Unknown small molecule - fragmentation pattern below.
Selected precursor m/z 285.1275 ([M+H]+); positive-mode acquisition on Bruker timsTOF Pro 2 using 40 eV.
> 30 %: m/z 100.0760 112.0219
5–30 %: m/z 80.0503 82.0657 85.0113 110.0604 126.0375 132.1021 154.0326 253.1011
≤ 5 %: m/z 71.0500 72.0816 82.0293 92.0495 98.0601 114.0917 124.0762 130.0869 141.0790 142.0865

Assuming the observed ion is [M+H]+, M is 285.1275 - 1.0073 = 284.1202 Da.
10 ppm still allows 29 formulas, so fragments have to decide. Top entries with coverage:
C11H14F2N6O +1.8 ppm, 45%
C13H20N2O3S +2.7 ppm, 97%
C9H19F2N4O2P -4.0 ppm, 47%
C11H17FN6S -6.1 ppm, 52%
C7H21N6O2PS +6.3 ppm, 89%
The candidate C13H20N2O3S wins on explained fragment intensity; error +2.7 ppm, RDBE 5.
Peak-by-peak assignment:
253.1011 C12H17N2O2S+, loss of methanol (CH4O)
126.0375 C6H8NS+, loss of C7H13NO3
112.0219 C5H6NS+, loss of C8H15NO3
100.0760 C5H10NO+, loss of C8H11NO2S
82.0657 C5H8N+, loss of C8H13NO3S
Confirmed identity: 1-[(2R,4R)-4-hydroxy-2-(methoxymethyl)pyrrolidin-1-yl]-3-(4-methyl-1,3-thiazol-5-yl)propan-1-one, C13H20N2O3S, C(OC)C1CC(O)CN1C(=O)CCc1scnc1C
